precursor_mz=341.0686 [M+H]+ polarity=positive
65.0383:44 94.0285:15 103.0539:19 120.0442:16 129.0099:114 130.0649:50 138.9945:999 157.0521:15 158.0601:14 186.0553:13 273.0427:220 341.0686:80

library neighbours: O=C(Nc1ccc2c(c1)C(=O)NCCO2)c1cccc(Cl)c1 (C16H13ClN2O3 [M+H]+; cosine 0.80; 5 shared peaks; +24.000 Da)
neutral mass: 340.0615
candidate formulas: C18H13ClN2O3 (-0.4 ppm), C9H17N4O6PS (+2.0 ppm), C12H14F2O9 (+2.2 ppm), C14H11F3N4OS (+2.2 ppm); 54 CHNOPSFCl formulas within 5 ppm
formula: C18H13ClN2O3
precursor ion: C18H14ClN2O3+
fragments: 273.0427 C14H10ClN2O2+; 138.9945 C7H4ClO+; 65.0383 C5H5+
smiles: O=C(c1cccc(Cl)c1)N1N=C(c2ccco2)CC1c1ccco1
instrument: Orbitrap ID-X
collision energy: stepped or merged NCE 20/30/60
